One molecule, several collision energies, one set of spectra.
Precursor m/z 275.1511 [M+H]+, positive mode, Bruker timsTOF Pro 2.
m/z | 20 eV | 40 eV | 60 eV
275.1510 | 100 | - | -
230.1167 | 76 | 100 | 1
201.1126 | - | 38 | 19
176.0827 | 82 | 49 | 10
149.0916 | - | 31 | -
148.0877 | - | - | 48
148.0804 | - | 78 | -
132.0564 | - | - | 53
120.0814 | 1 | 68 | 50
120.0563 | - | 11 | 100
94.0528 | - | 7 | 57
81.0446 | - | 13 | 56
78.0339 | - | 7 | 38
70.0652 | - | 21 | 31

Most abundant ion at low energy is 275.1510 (C14H19N4O2+); at high energy it is 120.0563 (C6H6N3+).
fragments	201.1126 C11H13N4+, 176.0827 C9H10N3O+, 148.0877 C8H10N3+, 132.0564 C7H6N3+, 120.0563 C6H6N3+, 81.0446 C4H5N2+, 78.0339 C5H4N+, 70.0652 C4H8N+
formula	C14H18N4O2
smiles	C#CC(COC)NC(=O)c1ccc(N2CCCC2)nn1
